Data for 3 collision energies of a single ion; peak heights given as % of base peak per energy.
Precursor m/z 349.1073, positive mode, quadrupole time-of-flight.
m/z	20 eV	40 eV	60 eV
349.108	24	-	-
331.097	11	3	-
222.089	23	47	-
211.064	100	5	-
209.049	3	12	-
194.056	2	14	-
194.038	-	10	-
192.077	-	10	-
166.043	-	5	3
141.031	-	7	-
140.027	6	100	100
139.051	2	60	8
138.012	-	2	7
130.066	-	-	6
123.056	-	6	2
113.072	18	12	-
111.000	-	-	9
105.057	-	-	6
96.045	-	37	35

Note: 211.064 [C10H12ClN2O+] is the top peak at low CE, replaced by 140.027 [C7H7ClN+] once the energy is high.
Adduct: [M+H]+
Fragments: 331.097 C16H16ClN4O2+; 211.064 C10H12ClN2O+; 209.049 C10H10ClN2O+; 194.056 C8H8N3O3+; 194.038 C10H9ClNO+; 140.027 C7H7ClN+; 139.051 C6H7N2O2+; 113.072 C5H9N2O+
Formula: C16H17ClN4O3
Smiles: Cc1cc(CNC(=O)NC2CCN(c3cccc(Cl)c3)C2=O)no1
